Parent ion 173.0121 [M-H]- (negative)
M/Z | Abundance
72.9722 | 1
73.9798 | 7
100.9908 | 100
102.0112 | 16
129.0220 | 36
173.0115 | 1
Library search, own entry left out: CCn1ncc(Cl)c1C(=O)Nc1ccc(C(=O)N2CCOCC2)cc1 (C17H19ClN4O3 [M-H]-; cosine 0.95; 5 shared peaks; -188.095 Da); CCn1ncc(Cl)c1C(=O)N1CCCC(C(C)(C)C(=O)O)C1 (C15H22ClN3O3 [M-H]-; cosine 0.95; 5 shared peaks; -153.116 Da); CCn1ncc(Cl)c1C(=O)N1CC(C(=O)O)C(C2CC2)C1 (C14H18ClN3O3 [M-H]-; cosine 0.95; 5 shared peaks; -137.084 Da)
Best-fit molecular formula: C6H7ClN2O2
Unsaturation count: 4
Moieties: carboxylic acid, pyrazole, aryl chloride
Assigned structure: CCn1ncc(Cl)c1C(=O)O
Instrument: Orbitrap ID-X
CE: NCE 20
